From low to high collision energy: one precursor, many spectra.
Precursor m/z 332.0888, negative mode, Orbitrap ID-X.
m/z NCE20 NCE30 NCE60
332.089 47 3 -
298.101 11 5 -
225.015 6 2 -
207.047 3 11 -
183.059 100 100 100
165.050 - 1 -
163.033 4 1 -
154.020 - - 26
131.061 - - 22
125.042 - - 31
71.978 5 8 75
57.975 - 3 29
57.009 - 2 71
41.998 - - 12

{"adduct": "[M-H]-", "fragments": "207.047 C9H9N3OS-; 183.059 C8H11N2OS-; 154.020 C6H6N2OS-; 125.042 C7H9S-; 71.978 CN2S-; 57.975 CNS-; 57.009 CHN2O-; 41.998 CNO-", "formula": "C16H19N3OS2", "smiles": "CCc1c(C(=O)NNC(=S)NCc2ccccc2)csc1C"}
